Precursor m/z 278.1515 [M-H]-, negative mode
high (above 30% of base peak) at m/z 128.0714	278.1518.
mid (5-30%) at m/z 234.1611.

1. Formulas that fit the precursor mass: C14H21N3O3 (+1.7 ppm), C9H22ClN7O (+4.8 ppm), C13H26ClNO3 (-4.8 ppm); 10 CHNOPSFCl formulas within 10 ppm
2. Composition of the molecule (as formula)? C14H21N3O3
3. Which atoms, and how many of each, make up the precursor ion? C14H20N3O3-
4. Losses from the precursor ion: CO2 (carbon dioxide) to 234.1611
5. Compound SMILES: Cc1nn(C)c(C)c1CC(=O)N1CCC(C(=O)O)CC1
6. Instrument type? Bruker timsTOF Pro 2
7. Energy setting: 20 eV
8. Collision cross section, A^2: 171.0
